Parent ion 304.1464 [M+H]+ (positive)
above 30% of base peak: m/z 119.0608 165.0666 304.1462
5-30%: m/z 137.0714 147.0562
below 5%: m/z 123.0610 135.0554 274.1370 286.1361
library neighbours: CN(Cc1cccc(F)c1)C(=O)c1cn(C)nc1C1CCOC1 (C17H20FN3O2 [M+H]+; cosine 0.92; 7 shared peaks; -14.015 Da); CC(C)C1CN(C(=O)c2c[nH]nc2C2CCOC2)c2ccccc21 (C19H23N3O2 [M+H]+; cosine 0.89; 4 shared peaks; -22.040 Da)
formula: C16H18FN3O2
fragments: 286.1361 C16H17FN3O+, 165.0666 C8H9N2O2+, 137.0714 C7H9N2O+, 119.0608 C7H7N2+
name: N-[2-(3-fluorophenyl)ethyl]-3-(oxolan-3-yl)-1H-pyrazole-4-carboxamide
smiles: O=C(NCCc1cccc(F)c1)c1c[nH]nc1C1CCOC1
instrument: Bruker timsTOF Pro 2
collision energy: 20 eV
ccs: 169.2
